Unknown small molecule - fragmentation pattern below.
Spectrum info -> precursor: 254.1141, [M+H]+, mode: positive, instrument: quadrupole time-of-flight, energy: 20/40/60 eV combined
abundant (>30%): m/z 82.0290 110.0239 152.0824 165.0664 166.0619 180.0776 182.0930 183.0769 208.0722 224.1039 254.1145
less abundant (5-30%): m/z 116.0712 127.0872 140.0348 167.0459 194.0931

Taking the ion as [M+H]+, the neutral mass is 254.1141 - 1.0073 = 253.1068 Da.
At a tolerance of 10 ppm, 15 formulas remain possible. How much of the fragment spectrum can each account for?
C11H15N3O4 +2.2 ppm, 100%
C9H17F2N3OS +3.1 ppm, 36%
C6H16ClN7O2 +5.6 ppm, 80%
C9H12FN7O -7.6 ppm, 19%
C10H18F2NO2P +9.9 ppm, 10%
Best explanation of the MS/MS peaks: C11H15N3O4 (+2.2 ppm, RDBE 6).
Fragment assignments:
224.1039 C10H14N3O3+, loss of formaldehyde (CH2O)
208.0722 C9H10N3O3+, loss of C2H6O
183.0769 C8H11N2O3+, loss of C3H5NO
182.0930 C8H12N3O2+, loss of C3H4O2
166.0619 C7H8N3O2+, loss of C4H8O2
165.0664 C8H9N2O2+, loss of C3H7NO2
152.0824 C7H10N3O+, loss of C4H6O3
110.0239 C5H4NO2+, loss of C6H12N2O2
82.0290 C4H4NO+, loss of C7H12N2O3
Substructures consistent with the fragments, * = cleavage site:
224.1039 *Cc1nocc1C(=O)NC1CN(C(C)=O)C1
208.0722 *c1nocc1C(=O)NC1CN(C(C)=O)C1
182.0930 *Cc1nocc1C(=O)NC1CN(*)C1
166.0619 *c1nocc1C(=O)NC1CN(*)C1
Record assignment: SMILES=COCc1nocc1C(=O)NC1CN(C(C)=O)C1; formula=C11H15N3O4
